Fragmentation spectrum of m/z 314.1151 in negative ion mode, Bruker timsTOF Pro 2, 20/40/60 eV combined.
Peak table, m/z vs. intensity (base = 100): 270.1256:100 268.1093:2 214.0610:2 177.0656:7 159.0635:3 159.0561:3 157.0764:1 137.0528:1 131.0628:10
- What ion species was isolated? [M-H]-
- What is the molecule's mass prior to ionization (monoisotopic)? 315.1219
- Which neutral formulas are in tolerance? C16H17N3O4 (+1.5 ppm), C15H22ClNO4 (-4.3 ppm), C9H22FN5O2S2 (+7.9 ppm); 42 CHNOPSFCl formulas within 10 ppm
- what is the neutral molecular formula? C16H17N3O4
- Annotate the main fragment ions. 270.1256 C15H16N3O2-; 159.0561 C9H7N2O-; 131.0628 C8H7N2-
- Suggested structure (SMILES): Cc1ccn2c(=O)c(C(=O)N3CCCCC3C(=O)O)cnc2c1
